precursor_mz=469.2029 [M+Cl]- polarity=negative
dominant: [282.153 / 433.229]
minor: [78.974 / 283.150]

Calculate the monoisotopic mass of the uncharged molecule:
434.2352
Which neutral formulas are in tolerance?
C21H39Cl2F3O (+1.1 ppm), C22H34N4O3S (-3.8 ppm), C14H32F2N6O7 (+7.9 ppm), C19H35ClN4O5 (+9.0 ppm), C14H30F4N8O3 (-9.7 ppm); 106 CHNOPSFCl formulas within 10 ppm
Anyone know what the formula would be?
C22H34N4O3S
Interpreted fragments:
433.229 C22H33N4O3S-; 282.153 C15H24NO2S-
Structure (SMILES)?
CC(C)c1cc(C(C)C)c(S(=O)(=O)NCc2nnc(C3CCOC3)[nH]2)c(C(C)C)c1
Which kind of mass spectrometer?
Bruker timsTOF Pro 2
CE:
20/40/60 eV combined
CCS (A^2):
207.5
